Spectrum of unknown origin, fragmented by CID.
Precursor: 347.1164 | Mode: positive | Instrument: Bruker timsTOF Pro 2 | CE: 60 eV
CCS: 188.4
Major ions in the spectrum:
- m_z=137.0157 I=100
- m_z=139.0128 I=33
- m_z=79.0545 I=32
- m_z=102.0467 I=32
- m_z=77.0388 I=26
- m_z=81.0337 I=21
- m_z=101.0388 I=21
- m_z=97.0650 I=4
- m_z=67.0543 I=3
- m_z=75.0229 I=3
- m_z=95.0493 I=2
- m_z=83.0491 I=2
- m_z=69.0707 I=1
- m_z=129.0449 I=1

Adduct [M+H]+ -> M = 347.1164 - 1.0073 = 346.1091 Da
Taking C18H19ClN2O3 from the 92 candidates at 10 ppm (+2.0 ppm error, RDBE 10).
Can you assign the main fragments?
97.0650 C6H9O+, loss of C12H11ClN2O2
81.0337 C5H5O+, loss of C13H15ClN2O2
79.0545 C6H7+, loss of C12H13ClN2O3
77.0388 C6H5+, loss of C12H15ClN2O3; phenyl
67.0543 C5H7+, loss of C13H13ClN2O3
Substructures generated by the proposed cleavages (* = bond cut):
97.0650 *C1CC2CCC1O2
81.0337 *CC1CCC(*)O1
79.0545 *c1ccc(*)cc1
77.0388 *c1ccc(*)cc1
Confirmed: C1CC2CC(C(=O)NCc3nc(C)c(-c4ccc(Cl)cc4)o3)C1O2 (C18H19ClN2O3).
